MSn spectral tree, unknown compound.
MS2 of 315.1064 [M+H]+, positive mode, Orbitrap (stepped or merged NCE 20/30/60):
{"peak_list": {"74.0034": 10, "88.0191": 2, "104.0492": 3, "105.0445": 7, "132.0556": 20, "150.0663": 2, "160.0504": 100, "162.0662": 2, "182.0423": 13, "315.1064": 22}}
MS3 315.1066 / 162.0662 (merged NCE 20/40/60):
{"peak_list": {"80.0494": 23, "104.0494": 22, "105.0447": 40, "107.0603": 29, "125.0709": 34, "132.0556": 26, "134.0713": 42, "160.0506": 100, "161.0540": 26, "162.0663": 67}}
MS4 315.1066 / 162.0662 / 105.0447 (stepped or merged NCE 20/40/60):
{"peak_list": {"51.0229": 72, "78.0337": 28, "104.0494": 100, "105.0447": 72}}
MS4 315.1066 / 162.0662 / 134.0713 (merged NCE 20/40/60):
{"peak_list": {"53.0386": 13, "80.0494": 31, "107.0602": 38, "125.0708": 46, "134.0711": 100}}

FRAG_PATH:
C13H14F3N4O2+, minus C5H6F3NO gives C8H8N3O+, minus C2H3NO gives C6H5N2+
C13H14F3N4O2+, minus C5H6F3NO gives C8H8N3O+, minus CO gives C7H8N3+
Formula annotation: C13H13F3N4O2
Top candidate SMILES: Nc1ccn2ncc(C(=O)N3CCOC(C(F)(F)F)C3)c2c1
